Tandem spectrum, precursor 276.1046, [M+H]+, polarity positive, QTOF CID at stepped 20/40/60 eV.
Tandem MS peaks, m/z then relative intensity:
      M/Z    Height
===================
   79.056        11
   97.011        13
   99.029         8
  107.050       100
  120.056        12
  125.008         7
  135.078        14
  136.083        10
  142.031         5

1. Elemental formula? C15H17NO2S
2. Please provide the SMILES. Cc1ccc(C(=O)NC(C)Cc2ccc(O)cc2)s1
